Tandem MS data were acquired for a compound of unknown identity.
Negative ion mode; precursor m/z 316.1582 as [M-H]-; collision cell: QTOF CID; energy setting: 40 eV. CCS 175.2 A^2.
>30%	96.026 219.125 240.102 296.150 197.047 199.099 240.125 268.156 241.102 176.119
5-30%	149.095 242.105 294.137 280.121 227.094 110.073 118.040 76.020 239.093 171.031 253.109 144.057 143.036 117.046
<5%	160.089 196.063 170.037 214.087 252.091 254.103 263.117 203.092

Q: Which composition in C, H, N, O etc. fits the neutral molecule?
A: C16H20FN5O
Q: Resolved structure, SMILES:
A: CC(C)c1nc(C2CCCCN2C(=O)c2ccncc2F)n[nH]1
